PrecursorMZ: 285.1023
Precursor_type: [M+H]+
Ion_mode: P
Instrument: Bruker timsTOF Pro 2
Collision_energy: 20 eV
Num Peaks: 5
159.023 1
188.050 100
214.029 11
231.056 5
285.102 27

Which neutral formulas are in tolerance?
C9H10F2N8O (+1.6 ppm), C11H16N4O3S (+2.5 ppm), C10H19Cl2FN4 (-7.2 ppm), C13H17ClN2O3 (+7.9 ppm); 32 CHNOPSFCl formulas within 10 ppm
Chemical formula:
C11H16N4O3S
Peak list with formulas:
231.056 C7H11N4O3S+; 214.029 C7H8N3O3S+; 188.050 C6H10N3O2S+
Propose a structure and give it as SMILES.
CNS(=O)(=O)c1ccc(NC(=O)NC2CCC2)nc1
